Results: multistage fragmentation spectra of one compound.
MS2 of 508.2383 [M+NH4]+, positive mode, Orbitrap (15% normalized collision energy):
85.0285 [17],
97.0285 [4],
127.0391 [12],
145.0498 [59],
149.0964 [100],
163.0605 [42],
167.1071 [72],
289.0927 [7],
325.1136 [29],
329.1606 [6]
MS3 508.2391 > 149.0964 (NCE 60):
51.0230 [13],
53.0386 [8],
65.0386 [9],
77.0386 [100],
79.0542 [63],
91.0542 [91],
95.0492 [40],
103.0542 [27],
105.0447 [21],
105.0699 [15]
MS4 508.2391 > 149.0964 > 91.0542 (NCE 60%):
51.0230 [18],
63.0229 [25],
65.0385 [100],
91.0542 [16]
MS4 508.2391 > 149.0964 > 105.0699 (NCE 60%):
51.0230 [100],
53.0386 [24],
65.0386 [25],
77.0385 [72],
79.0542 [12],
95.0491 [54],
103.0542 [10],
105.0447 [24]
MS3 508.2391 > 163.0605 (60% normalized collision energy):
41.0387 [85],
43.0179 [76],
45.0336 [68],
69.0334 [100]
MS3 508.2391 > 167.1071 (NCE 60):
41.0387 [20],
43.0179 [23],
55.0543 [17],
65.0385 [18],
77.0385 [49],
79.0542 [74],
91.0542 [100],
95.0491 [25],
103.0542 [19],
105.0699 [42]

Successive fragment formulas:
C22H38NO12+ -(C12H25NO11)-> C10H13O+ -(C3H6O)-> C7H7+
C22H38NO12+ -(C12H25NO11)-> C10H13O+ -(C2H4O)-> C8H9+
C22H38NO12+ -(C16H27NO7)-> C6H11O5+
C22H38NO12+ -(C12H23NO10)-> C10H15O2+
Proposed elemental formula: C22H34O12
Assign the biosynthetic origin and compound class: Terpenoids; Monoterpenoids; Secoiridoid monoterpenoids
Best-matching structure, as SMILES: CC1=C(C(=O)OC2OC(COC3OC(CO)C(O)C(O)C3O)C(O)C(O)C2O)C(C)(C)CC=C1
Name: jasminoside R
